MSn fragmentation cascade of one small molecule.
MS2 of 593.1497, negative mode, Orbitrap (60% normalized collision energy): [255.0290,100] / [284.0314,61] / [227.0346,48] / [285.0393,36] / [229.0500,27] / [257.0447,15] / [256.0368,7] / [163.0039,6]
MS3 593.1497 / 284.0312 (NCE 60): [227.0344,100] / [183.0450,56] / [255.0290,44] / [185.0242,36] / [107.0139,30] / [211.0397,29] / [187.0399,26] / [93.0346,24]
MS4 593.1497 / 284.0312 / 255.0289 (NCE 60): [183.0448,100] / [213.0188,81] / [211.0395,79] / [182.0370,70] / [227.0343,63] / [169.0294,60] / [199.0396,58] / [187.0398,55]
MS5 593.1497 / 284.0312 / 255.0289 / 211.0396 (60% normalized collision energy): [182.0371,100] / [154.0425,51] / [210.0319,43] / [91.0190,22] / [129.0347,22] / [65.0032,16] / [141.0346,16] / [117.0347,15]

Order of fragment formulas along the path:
C27H29O15-, minus C12H21O9 gives C15H8O6-, minus CHO gives C14H7O5-, minus CO2 gives C13H7O3-
adduct	[M-H]-
formula	C27H30O15
smiles	CC1OC(OC2C(O)C(CO)OC(Oc3c(-c4ccc(O)cc4)oc4cc(O)cc(O)c4c3=O)C2O)C(O)C(O)C1O
name	3''-O-L-Rhamnopyranosylastragalin
